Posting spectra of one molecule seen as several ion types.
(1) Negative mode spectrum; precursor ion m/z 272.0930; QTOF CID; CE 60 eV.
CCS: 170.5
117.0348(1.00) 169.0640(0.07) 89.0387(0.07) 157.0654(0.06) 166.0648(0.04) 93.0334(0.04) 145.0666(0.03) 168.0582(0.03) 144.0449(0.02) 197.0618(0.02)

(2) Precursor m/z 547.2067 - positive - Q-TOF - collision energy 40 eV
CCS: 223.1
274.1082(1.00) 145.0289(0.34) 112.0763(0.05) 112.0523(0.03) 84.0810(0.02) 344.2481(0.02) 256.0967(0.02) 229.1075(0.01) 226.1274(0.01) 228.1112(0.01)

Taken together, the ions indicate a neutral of 273.1003 from 272.0930 as [M-H]-; 273.0997 from 547.2067 as [2M+H]+.
1. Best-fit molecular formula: C15H15NO4
2. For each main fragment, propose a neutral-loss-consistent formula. from the [2M+H]+ precursor, 274.1082 C15H16NO4+, 145.0289 C9H5O2+, 112.0763 C6H10NO+
3. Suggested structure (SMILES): O=C(O)C1CCN(C(=O)c2coc3ccccc23)CC1
4. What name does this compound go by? 1-(1-benzofuran-3-carbonyl)piperidine-4-carboxylic acid
